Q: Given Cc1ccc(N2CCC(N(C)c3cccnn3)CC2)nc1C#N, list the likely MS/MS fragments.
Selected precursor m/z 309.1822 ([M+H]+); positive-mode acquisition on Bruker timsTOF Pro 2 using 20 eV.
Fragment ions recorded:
(110.072,3); (146.072,55); (198.103,12); (200.119,100); (309.182,46)
CCS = 172.5
